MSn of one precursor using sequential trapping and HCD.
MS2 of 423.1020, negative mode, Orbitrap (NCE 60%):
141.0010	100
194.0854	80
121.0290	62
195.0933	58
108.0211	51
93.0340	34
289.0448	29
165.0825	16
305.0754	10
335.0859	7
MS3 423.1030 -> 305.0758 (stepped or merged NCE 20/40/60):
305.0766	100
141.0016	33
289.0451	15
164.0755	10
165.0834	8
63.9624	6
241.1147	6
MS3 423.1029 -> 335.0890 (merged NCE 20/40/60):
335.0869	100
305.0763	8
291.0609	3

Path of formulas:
C19H20FN2O6S- -(C3H4O3)-> C16H16FN2O3S-
1. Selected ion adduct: [M-H]-
2. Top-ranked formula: C19H21FN2O6S
3. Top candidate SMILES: CCOc1ccc(S(=O)(=O)Nc2cc(F)cc(N3CCOCC3)c2)cc1C(=O)O
